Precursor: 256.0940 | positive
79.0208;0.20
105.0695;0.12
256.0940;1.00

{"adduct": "[M+Na]+", "neutral_mass": "233.1052", "candidate_formulas": "C11H17F2NS (-0.8 ppm), C13H15NO3 (-1.8 ppm), C8H15F4NO2 (+3.8 ppm), C6H12FN7O2 (+4.8 ppm); 7 CHNOPSFCl formulas within 5 ppm", "formula": "C13H15NO3", "fragments": "105.0695 C8H9+", "rdbe": "7", "smiles": "CC(c1ccccc1)N1CC(C(=O)O)CC1=O", "instrument": "Orbitrap ID-X", "collision_energy": "NCE 20/30/60 merged"}
